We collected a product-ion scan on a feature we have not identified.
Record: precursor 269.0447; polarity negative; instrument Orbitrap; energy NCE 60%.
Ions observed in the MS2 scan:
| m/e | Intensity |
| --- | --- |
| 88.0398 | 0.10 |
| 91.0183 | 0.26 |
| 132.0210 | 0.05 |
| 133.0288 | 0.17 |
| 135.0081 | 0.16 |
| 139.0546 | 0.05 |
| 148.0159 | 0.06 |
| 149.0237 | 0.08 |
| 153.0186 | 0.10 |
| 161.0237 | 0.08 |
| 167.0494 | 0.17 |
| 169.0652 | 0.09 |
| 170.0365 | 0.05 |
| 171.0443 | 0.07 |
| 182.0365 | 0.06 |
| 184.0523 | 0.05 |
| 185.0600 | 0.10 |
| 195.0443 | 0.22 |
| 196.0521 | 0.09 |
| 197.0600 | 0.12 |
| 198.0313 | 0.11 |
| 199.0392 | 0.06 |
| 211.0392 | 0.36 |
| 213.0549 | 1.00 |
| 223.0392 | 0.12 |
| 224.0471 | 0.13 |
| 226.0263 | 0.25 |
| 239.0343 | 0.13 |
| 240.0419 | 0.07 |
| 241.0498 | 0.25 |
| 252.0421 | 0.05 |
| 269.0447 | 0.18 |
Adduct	[M-H]-
Formula	C15H10O5
Np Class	Shikimates and Phenylpropanoids / Isoflavonoids
Groups	phenol; benzene ring
Name	3',4',7-Trihydroxyisoflavone
Smiles	O=c1c(-c2ccc(O)c(O)c2)coc2cc(O)ccc12
